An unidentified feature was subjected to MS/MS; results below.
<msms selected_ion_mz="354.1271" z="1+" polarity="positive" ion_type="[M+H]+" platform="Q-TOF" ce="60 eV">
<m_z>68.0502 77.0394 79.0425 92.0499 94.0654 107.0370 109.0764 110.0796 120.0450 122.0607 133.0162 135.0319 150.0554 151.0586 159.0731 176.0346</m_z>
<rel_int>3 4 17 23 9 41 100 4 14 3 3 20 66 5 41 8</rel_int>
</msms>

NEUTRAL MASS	353.1187
PRECURSOR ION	C16H18F2N3O4+
FRAGMENTS	159.0731 C7H9F2N2+; 150.0554 C8H8NO2+; 109.0764 C6H9N2+; 107.0370 C6H5NO+; 92.0499 C6H6N+
FORMULA	C16H17F2N3O4
RDBE	9
GROUPS	carboxylic acid, amide, methoxy, benzene ring, pyrazole
SMILES	COc1cc(NC(=O)Cc2c(C)nn(C(F)F)c2C)ccc1C(=O)O
